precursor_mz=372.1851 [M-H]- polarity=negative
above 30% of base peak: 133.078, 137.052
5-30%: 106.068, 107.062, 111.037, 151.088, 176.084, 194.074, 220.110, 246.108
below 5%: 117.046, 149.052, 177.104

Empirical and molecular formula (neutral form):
C19H24FN5O2
Which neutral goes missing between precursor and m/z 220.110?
C8H9FN2
Groups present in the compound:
amide; pyridine; pyrazole; aryl fluoride
Molecular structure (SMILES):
CC1Cc2c(C(=O)N3CCCN(c4cncc(F)c4)CC3)n[nH]c2C(C)O1
Instrument:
Bruker timsTOF Pro 2
Collision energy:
40 eV
CCS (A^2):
194.5
